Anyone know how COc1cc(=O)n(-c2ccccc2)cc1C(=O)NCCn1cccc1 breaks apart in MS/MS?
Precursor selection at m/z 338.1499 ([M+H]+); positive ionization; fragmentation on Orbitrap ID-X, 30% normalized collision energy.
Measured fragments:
Intense: 228.066
Moderate: 338.150; 320.139; 257.092
Faint: 271.108; 214.050
